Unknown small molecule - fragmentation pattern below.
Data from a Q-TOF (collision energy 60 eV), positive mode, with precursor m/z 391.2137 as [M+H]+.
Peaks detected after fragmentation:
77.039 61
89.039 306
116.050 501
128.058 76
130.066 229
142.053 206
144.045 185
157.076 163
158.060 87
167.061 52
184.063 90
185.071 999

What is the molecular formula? C23H26N4O2. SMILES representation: COc1cccc(N2CCN(C(=O)c3cc(C)n(-c4ccccc4)n3)CC2C)c1.
